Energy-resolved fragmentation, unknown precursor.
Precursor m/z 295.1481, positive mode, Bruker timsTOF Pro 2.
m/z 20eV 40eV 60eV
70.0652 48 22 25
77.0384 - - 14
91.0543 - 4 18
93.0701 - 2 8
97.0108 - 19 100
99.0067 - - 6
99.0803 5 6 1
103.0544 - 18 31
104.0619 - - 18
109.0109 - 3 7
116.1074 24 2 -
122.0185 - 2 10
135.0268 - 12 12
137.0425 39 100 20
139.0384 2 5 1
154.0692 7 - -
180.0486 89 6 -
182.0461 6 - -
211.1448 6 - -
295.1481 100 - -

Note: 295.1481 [C15H23N2O2S+] is the top peak at low CE, replaced by 97.0108 [C5H5S+] once the energy is high.
{"adduct": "[M+H]+", "fragments": "180.0486 C9H10NOS+; 137.0425 C8H9S+; 135.0268 C8H7S+; 116.1074 C6H14NO+; 97.0108 C5H5S+; 70.0652 C4H8N+", "formula": "C15H22N2O2S", "smiles": "CC(NC(=O)N1CCCC1c1cccs1)C1CCCO1", "name": "N-[1-(oxolan-2-yl)ethyl]-2-(thiophen-2-yl)pyrrolidine-1-carboxamide"}
